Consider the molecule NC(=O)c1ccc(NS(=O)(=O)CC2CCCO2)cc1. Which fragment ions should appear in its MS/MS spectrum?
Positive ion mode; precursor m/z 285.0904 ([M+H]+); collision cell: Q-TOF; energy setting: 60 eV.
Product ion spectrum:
204.057 7; 130.086 4; 120.048 100; 117.057 72; 115.056 42; 93.057 36
